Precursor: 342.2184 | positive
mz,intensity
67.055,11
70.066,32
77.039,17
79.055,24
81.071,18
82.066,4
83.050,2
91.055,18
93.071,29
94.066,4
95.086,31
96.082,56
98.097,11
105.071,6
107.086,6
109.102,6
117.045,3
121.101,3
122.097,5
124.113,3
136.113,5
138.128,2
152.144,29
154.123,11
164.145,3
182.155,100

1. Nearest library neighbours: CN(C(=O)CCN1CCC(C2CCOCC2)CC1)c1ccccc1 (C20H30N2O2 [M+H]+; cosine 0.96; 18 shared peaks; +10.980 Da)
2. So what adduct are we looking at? [M+H]+
3. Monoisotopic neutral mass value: 341.2103
4. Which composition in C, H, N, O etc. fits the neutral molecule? C20H27N3O2
5. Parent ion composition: C20H28N3O2+
6. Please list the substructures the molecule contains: amide; tertiary amine; nitrile; benzene ring; piperidine
7. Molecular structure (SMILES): N#Cc1ccccc1NC(=O)CCN1CCC(C2CCOCC2)CC1
8. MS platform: Bruker timsTOF Pro 2
9. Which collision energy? 60 eV
10. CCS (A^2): 187.6
